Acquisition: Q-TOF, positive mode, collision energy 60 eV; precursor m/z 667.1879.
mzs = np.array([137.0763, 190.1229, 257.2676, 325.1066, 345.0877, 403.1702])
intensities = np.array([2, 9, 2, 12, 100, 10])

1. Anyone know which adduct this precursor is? [2M+Na]+
2. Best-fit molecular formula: C15H16ClFN4O
3. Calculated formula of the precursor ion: C30H32Cl2F2N8NaO2+
4. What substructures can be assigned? amide, benzene ring, piperidine, aryl fluoride, aryl chloride
5. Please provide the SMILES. Cc1nc(C2CCCCN2C(=O)c2cccc(F)c2Cl)n[nH]1
6. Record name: 1-(2-chloro-3-fluorobenzoyl)-2-(5-methyl-1H-1,2,4-triazol-3-yl)piperidine
